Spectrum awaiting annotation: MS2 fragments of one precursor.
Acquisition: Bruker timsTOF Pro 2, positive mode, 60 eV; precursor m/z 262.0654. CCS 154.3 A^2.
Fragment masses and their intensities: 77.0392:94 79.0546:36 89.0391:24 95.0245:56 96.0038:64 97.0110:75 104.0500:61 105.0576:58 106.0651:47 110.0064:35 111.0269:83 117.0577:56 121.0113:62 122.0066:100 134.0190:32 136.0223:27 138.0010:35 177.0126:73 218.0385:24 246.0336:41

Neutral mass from [M+H]+: 262.0654 - 1.0073 = 261.0581 Da.
Tolerance 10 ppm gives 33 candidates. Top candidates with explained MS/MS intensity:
C9H12FN3O3S -0.8 ppm, 93%
C12H11N3O2S +3.5 ppm, 100%
C7H12ClN7S +6.8 ppm, 92%
Consensus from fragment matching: C12H11N3O2S (+3.5 ppm error, RDBE 9).
Subformula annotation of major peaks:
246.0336 C11H8N3O2S+, loss of CH4
218.0385 C10H8N3OS+, loss of C2H4O
177.0126 C8H5N2OS+, loss of C4H7NO
So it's n1c(-c2ccon2)[nH]c(=O)c2c(C(C)C)csc12, which fits C12H11N3O2S.
